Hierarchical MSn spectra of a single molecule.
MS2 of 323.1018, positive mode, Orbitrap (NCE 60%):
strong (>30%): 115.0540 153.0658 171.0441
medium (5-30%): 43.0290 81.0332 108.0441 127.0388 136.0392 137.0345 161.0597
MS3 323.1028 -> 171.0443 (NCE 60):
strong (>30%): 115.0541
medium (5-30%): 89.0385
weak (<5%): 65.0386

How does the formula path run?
C18H15N2O4+ -(C7H8N2O2)-> C11H7O2+
1. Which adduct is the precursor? [M+H]+
2. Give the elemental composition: C18H14N2O4
3. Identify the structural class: Naphthalenes / Naphthalenecarboxylic acids and derivatives
4. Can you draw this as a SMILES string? c1(O)cc(C=NNC(=O)c2cc3ccccc3cc2O)ccc1O
5. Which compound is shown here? Dynasore
